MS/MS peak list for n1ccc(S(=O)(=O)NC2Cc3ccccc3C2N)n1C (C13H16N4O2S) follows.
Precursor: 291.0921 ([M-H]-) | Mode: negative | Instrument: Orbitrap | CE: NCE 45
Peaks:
high (> 30 %): 160.018
mid (5–30 %): 77.965, 81.045, 145.007
low (≤ 5 %): 63.962, 96.056, 291.092
